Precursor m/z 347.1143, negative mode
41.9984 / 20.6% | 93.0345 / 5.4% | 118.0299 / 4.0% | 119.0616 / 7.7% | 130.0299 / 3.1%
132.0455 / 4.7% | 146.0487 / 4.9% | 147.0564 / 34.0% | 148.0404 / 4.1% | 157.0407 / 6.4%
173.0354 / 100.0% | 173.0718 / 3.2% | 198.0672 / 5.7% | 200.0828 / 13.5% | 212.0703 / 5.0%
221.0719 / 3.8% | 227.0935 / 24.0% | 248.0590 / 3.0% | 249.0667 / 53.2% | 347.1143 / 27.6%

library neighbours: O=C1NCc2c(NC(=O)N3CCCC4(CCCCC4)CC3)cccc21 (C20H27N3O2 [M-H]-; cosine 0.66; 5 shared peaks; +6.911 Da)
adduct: [M-H]-
neutral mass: 348.1222
candidate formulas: C13H23F3O5S (-0.7 ppm), C19H16N4O3 (-1.9 ppm), C12H21FN6OS2 (+3.9 ppm); 45 CHNOPSFCl formulas within 5 ppm
formula: C19H16N4O3
precursor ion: C19H15N4O3-
fragments: 249.0667 C15H9N2O2-, 173.0354 C9H5N2O2-, 147.0564 C8H7N2O-
diagnostic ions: 41.9984 = cyanate
rdbe: 14
smiles: N(C(=O)c1ccccc1Oc1cnn(C)c1)c1ccc2c(c1)CC(=O)N2
instrument: Orbitrap ID-X, MSn scans merged into one pseudo-MS2
collision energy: stepped or merged NCE 20/30/40/60
